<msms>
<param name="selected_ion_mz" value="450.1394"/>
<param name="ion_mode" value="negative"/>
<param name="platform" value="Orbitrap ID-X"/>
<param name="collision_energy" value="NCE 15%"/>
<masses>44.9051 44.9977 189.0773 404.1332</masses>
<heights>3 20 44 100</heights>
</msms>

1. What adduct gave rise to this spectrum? [M+HCOO]-
2. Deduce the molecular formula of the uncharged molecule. C19H18F3N5O2
3. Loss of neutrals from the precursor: CH2O2 (formic acid from the adduct) to 404.1332
4. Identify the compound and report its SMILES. Cc1cc(C)n(-c2ccc(=O)n(CCNC(=O)c3cccc(C(F)(F)F)c3)n2)n1
